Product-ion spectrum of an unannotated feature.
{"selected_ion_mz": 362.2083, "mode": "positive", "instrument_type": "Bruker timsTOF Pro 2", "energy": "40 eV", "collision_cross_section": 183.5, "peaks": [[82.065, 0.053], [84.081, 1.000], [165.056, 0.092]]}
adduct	[M+H]+
formula	C19H27N3O4
smiles	c1(C(=O)N2CCN(C(=O)C3CCCN3C)CC2)cccc(OC)c1OC
name	1-(2,3-dimethoxybenzoyl)-4-(1-methylpyrrolidine-2-carbonyl)piperazine
